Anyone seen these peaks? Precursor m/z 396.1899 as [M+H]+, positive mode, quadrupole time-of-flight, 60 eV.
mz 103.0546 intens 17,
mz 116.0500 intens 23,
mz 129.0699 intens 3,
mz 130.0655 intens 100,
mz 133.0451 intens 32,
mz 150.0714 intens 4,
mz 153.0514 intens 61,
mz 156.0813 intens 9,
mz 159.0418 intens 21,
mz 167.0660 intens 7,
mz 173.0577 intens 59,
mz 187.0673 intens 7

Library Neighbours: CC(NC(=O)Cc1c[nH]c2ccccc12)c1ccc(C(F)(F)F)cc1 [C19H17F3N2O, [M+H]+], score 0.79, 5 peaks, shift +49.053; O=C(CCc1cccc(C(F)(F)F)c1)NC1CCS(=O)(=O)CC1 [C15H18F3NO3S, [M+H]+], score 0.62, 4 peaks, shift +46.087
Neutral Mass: 395.1821
Candidate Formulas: C20H24F3N3O2 (+1.4 ppm), C10H25F4N9OS (-3.2 ppm), C20H30FN3S2 (-9.9 ppm); 84 CHNOPSFCl formulas within 10 ppm
Formula: C20H24F3N3O2
Fragments: 173.0577 C9H8F3+; 153.0514 C9H7F2+; 133.0451 C9H6F+
Smiles: CC(Cc1nc(CC(=O)NC2CCCCC2)no1)c1cccc(C(F)(F)F)c1
